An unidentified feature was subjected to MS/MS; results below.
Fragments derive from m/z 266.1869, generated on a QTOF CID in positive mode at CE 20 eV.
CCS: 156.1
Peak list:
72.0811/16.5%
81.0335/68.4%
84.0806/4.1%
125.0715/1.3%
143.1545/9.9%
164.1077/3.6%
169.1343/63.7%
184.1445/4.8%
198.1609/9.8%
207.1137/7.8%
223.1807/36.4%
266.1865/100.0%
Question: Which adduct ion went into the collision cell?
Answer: [M+H]+
Question: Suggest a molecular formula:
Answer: C14H23N3O2
Question: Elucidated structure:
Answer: CCN(C)CC1CCN(C(=O)NCc2ccco2)C1
Question: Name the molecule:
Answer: 3-{[ethyl(methyl)amino]methyl}-N-[(furan-2-yl)methyl]pyrrolidine-1-carboxamide
